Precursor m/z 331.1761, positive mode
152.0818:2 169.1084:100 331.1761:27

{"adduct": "[M+H]+", "neutral_mass": "330.1692", "formula": "C17H22N4O3", "fragments": "169.1084 C7H13N4O+", "smiles": "COc1ccccc1CCC(=O)NCc1nnc2n1CCOCC2", "instrument": "Orbitrap ID-X", "collision_energy": "20% (normalized)"}
